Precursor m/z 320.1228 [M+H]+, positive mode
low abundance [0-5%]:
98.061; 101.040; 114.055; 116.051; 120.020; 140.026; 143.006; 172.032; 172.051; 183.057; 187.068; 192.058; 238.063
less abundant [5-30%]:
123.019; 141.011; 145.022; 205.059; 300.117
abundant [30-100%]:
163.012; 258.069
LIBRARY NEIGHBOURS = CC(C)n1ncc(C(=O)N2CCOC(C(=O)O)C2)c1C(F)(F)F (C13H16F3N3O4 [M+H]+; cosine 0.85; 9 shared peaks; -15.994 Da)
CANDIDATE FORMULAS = C13H16F3N3O3 (+3.6 ppm), C10H21Cl2F2N5 (+4.1 ppm), C21H15F2N (-5.4 ppm), C8H23ClN5O4P (-6.6 ppm), C12H24ClF2NO2S (-9.1 ppm); 50 CHNOPSFCl formulas within 10 ppm
FORMULA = C13H16F3N3O3
SMILES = CC(C)n1ncc(C(=O)N2CCC(C(=O)O)C2)c1C(F)(F)F
INSTRUMENT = Bruker timsTOF Pro 2
COLLISION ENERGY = 40 eV
CCS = 168.8
